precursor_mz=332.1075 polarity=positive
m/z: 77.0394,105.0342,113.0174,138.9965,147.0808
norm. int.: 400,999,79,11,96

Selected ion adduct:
[M+H]+
Predicted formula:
C16H17N3O3S
What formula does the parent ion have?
C16H18N3O3S+
Characteristic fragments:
77.0394 = phenyl
SMILES:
NC(=O)Cc1csc(NC(=O)C2(c3ccccc3)CCCO2)n1
Instrument:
Bruker timsTOF Pro 2
Energy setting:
60 eV
CCS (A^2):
180.5
